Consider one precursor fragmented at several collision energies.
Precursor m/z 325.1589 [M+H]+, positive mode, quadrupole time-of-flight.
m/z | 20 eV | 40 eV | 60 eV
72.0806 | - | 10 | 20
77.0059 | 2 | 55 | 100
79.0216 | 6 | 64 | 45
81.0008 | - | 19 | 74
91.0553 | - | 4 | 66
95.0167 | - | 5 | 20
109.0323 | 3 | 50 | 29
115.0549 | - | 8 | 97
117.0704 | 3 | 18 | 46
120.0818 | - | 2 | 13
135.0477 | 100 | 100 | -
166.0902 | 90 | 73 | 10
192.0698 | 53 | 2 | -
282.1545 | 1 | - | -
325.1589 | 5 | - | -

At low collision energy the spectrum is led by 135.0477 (C5H11O2S+); at high energy, 77.0059 (C2H5OS+) takes over.
formula: C16H24N2O3S
smiles: CCS(=O)(=O)CC(C)N(C)C(=O)NC1CC1c1ccccc1
